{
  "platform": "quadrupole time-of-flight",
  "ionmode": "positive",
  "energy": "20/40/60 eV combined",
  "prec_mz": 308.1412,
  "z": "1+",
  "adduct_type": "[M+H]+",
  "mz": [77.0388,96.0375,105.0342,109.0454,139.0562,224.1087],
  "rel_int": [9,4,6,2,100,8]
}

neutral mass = 307.1332
precursor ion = C15H19FN3O3+
fragments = 224.1087 C12H15FNO2+, 139.0562 C8H8FO+, 77.0388 C6H5+
diagnostic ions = 109.0454 = fluorobenzyl; 77.0388 = phenyl
formula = C15H18FN3O3
rdbe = 8
groups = alcohol, methoxy, tertiary amine, benzene ring, pyrrolidine, aryl fluoride
smiles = n1oc(C2CC(O)CN2Cc2ccc(OC)c(F)c2)nc1C
